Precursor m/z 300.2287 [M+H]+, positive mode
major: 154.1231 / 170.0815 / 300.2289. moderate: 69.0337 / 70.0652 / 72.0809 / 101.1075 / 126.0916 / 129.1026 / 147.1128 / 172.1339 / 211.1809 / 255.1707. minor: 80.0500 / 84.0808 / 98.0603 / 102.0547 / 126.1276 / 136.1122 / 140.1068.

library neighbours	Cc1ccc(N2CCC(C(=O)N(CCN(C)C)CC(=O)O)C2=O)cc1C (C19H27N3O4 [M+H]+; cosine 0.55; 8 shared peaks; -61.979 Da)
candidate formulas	C15H29N3O3 (+1.8 ppm), C15H29F4N (-7.3 ppm), C13H28F3N3O (+9.9 ppm); 5 CHNOPSFCl formulas within 10 ppm
formula	C15H29N3O3
precursor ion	C15H30N3O3+
fragments	255.1707 C13H23N2O3+, 211.1809 C12H23N2O+, 170.0815 C8H12NO3+, 154.1231 C9H16NO+, 129.1026 C6H13N2O+, 126.0916 C7H12NO+, 101.1075 C5H13N2+, 69.0337 C4H5O+
diagnostic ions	70.0652 = pyrrolinium (proline/pyrrolidine immonium)
smiles	CN(C)CCN(CC(=O)O)C(=O)C1CCN(CC(C)C)C1
instrument	Bruker timsTOF Pro 2
collision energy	20/40/60 eV combined
ccs	171.8
